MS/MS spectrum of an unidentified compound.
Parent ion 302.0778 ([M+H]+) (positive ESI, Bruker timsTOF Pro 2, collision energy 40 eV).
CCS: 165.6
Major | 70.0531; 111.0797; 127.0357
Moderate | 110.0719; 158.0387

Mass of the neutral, [M+H]+ basis: 302.0778 - 1.0073 = 301.0705 Da
Of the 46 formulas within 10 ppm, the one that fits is C12H13F2N3O2S (+2.9 ppm, RDBE 7).
My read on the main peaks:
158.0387 C5H8N3OS+, loss of C7H6F2O
127.0357 C7H5F2+, loss of C5H9N3O2S
Fragment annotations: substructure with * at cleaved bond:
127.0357 *Cc1c(F)cccc1F
Our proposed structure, Cc1n[nH]c(C)c1NS(=O)(=O)Cc1c(F)cccc1F, matches the formula C12H13F2N3O2S.
